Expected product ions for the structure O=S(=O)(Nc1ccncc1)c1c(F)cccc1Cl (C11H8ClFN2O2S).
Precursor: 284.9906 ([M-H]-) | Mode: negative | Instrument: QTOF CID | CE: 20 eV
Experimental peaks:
intense: 284.9917 [C11H7ClFN2O2S-] 201.0231 165.0462
moderate: 264.9852 [C11H6ClN2O2S-] 221.0287
Collision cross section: 153.3
